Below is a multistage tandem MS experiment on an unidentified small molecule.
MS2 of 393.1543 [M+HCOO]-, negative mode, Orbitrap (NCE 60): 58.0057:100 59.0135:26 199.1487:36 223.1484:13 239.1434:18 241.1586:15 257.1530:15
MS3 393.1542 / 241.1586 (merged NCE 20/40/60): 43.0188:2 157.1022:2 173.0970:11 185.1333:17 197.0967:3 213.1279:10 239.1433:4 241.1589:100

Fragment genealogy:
C20H25O8-, minus C3H4O7 gives C17H21O-
Q: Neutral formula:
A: C19H24O6
Q: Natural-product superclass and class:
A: Terpenoids; Diterpenoids; Gibberellins
Q: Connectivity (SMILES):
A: C=C1CC23CC1CCC2C12OC(=O)C(C)(C(O)CC1O)C2C3C(=O)O
Q: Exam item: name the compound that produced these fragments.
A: Gibberellin A54
